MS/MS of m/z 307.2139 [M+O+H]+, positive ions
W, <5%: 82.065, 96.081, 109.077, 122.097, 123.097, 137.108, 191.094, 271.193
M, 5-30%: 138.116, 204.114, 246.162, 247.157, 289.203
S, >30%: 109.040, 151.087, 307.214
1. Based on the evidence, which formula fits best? C16H26N4O
2. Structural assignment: Cc1cc(C(=O)N2CCCC3CN(C)CC32)nn1C(C)C
3. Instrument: Bruker timsTOF Pro 2
4. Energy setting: stepped 20/40/60 eV
5. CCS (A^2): 174.3
